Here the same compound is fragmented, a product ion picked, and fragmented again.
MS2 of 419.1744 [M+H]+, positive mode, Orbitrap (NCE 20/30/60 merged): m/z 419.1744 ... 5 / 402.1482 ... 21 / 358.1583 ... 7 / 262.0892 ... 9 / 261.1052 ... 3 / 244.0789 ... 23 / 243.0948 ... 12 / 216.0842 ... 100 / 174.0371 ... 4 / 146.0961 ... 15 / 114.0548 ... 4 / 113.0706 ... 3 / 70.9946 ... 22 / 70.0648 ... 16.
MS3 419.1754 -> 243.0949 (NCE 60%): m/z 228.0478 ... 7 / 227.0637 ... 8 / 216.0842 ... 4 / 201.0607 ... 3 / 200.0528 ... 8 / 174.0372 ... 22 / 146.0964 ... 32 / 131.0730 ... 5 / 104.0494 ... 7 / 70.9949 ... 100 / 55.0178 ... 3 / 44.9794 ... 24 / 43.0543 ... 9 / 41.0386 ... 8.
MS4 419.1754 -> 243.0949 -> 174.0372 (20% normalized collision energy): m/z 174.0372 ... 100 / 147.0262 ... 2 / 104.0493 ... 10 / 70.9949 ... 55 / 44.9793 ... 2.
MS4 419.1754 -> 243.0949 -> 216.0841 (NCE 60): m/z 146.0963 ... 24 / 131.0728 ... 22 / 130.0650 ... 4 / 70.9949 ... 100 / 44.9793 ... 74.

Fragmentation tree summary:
C20H27N4O4S+ -(C6H12N2O4)-> C14H15N2S+ -(C4H7N)-> C10H8NS+
C20H27N4O4S+ -(C6H12N2O4)-> C14H15N2S+ -(CHN)-> C13H14NS+
- Predicted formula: C20H26N4O4S
- Based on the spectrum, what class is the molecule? Carboxylic acids and derivatives / Amino acids, peptides, and analogues
- Annotated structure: N(C(=O)Cc1csc(-c2ccc(C(C)C)cc2)n1)C(CCCNC(N)=O)C(=O)O
